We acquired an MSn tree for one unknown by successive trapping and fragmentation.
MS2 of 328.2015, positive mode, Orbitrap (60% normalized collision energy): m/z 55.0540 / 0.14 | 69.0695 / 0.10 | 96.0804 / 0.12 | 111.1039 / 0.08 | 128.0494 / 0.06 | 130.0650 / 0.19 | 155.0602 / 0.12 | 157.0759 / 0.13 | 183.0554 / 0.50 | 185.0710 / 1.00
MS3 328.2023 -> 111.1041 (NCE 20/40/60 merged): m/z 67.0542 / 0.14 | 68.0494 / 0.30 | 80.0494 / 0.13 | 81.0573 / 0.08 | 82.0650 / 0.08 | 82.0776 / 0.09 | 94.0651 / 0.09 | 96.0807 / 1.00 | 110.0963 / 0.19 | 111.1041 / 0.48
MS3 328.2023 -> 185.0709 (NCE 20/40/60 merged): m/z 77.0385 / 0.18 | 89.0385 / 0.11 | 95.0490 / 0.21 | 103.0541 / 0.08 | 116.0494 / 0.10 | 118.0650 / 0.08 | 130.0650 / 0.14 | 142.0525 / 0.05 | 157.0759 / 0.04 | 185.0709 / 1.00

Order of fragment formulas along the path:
C19H26N3O2+ -(C12H13N2O2)-> C7H13N+
C19H26N3O2+ -(C8H17NO)-> C11H9N2O+
1. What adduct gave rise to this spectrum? [M+H]+
2. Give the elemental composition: C19H25N3O2
3. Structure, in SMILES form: c1(-n2ncc(C(=O)N3CC(C)CC(C)C3)c2COC)ccccc1
